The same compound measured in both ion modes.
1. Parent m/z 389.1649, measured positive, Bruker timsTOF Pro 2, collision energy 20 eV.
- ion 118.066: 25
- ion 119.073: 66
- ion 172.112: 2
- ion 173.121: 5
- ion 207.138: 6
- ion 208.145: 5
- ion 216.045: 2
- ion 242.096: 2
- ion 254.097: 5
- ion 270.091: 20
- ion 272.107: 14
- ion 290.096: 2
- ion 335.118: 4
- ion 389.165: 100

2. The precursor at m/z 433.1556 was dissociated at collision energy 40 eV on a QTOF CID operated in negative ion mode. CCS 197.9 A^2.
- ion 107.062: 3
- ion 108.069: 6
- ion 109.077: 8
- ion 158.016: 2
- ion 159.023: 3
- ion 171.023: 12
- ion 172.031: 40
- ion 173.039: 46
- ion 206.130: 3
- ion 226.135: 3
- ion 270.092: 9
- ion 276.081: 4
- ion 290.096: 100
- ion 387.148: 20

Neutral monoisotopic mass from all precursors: 388.1576 from 389.1649 as [M+H]+; 388.1574 from 433.1556 as [M+HCOO]-.
Q: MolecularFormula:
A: C19H24N4O3S
Q: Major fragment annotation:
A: from the [M+HCOO]- precursor, 387.148 C19H23N4O3S-, 290.096 C14H16N3O2S-, 173.039 C6H9N2O2S-, 172.031 C6H8N2O2S-, 171.023 C6H7N2O2S-
Q: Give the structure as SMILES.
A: Cc1nn(CC(=O)NCC2CC2)c(C)c1S(=O)(=O)N1CCc2ccccc21
